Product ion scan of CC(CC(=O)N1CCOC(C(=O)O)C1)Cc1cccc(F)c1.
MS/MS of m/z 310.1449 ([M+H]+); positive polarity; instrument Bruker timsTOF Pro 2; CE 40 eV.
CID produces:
86.061 249
109.045 999
123.061 31
132.066 102
146.054 122
149.077 30
161.077 238
179.088 102
CCS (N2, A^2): 165.0
